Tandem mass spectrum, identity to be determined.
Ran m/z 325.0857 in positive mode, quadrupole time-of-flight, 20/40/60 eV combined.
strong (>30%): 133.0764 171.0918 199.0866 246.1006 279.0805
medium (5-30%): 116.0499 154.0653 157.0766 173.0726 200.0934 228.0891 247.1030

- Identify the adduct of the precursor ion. [M+H]+
- Neutral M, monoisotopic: 324.0780
- Looking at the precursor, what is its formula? C14H17N2O5S+
- Fragment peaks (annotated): 279.0805 C13H15N2O3S+; 246.1006 C13H14N2O3+; 199.0866 C12H11N2O+
- Deduce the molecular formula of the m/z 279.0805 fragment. C13H15N2O3S+
- Which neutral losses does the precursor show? CH2O2 (formic acid (or H2O + CO)) to 279.0805
- Predicted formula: C14H16N2O5S
- RDBE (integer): 8
- Present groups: carboxylic acid; amide; aniline nitrogen; sulfonamide; benzene ring
- Can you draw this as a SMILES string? CS(=O)(=O)N1CCc2c(NC(=O)C3CC3C(=O)O)cccc21
- Compound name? 2-[(1-methanesulfonyl-2,3-dihydro-1H-indol-4-yl)carbamoyl]cyclopropane-1-carboxylic acid
